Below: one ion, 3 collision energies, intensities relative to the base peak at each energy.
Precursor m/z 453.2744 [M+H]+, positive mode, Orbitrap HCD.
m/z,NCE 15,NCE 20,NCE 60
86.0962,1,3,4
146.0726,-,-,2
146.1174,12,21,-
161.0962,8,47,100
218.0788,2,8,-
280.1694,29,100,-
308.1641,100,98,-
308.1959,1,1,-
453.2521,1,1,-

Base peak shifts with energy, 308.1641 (C20H22NO2+) first, then 161.0962 (C11H13O+) at the top of the ramp.
- What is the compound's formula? C27H36N2O4
- Compound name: methyl N-((4-tert-butylphenyl)carbonyl)phenylalanylleucinate
- Suggested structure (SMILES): CC(C)CC(NC(=O)C(Cc1ccccc1)NC(=O)c1ccc(C(C)(C)C)cc1)C(=O)OC
